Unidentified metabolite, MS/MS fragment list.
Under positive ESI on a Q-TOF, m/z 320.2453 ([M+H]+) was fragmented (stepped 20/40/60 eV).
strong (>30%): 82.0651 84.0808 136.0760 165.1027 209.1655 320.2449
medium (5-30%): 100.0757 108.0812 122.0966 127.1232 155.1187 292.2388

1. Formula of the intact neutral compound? C17H29N5O
2. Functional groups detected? amide; secondary amine; piperidine
3. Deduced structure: Cc1c(C(=O)NCC2CCCC(C)C2)nnn1C1CCNCC1
